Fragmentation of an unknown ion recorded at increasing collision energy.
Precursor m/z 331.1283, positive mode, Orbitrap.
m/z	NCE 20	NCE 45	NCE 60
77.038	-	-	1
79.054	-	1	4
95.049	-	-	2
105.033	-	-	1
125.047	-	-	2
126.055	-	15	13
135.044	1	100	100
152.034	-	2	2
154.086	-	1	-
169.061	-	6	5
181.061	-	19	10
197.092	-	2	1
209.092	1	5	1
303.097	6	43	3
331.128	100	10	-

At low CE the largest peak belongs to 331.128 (C17H19N2O5+); by high CE, 135.044 (C8H7O2+) is largest.
{"adduct": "[M+H]+", "fragments": "303.097 C15H15N2O5+; 181.061 C8H9N2O3+; 135.044 C8H7O2+; 126.055 C6H8NO2+", "formula": "C17H18N2O5", "smiles": "CCOc1cn(C)c(C(=O)NCc2ccc3c(c2)OCO3)cc1=O"}
